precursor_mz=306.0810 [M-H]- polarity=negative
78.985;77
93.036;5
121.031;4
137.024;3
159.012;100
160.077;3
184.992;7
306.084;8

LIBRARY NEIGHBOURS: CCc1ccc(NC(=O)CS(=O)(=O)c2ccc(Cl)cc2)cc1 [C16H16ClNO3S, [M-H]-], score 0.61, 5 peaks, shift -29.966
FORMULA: C15H17NO4S
FRAGMENTS: 184.992 C7H5O4S-; 160.077 C10H10NO-; 159.012 C6H7O3S-; 78.985 CH3O2S-
GROUPS: amide, sulfone, benzene ring, furan
SMILES: Cc1cc(C)cc(NC(=O)CS(=O)(=O)c2ccoc2C)c1
NAME: N-(3,5-dimethylphenyl)-2-[(2-methylfuran-3-yl)sulfonyl]acetamide
INSTRUMENT: Bruker timsTOF Pro 2
COLLISION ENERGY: 20 eV
CCS: 178.9
